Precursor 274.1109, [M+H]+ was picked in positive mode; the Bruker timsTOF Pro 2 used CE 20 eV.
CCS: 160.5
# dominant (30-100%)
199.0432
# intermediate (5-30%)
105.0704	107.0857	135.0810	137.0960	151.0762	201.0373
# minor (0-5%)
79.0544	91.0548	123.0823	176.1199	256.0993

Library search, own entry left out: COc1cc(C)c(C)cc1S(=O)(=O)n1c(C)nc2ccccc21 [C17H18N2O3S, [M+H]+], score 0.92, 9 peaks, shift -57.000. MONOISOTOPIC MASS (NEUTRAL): 273.1035. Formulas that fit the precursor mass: C12H19NO4S (+0.5 ppm), C14H21Cl2N (-5.4 ppm), C9H21Cl2N3O2 (+9.3 ppm); 26 CHNOPSFCl formulas within 10 ppm. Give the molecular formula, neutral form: C12H19NO4S. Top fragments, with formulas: 199.0432 C9H11O3S+; 107.0857 C8H11+; 105.0704 C8H9+. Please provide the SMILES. COc1cc(C)c(C)cc1S(=O)(=O)NCC(C)O. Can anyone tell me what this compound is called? N-(2-hydroxypropyl)-2-methoxy-4,5-dimethylbenzene-1-sulfonamide.
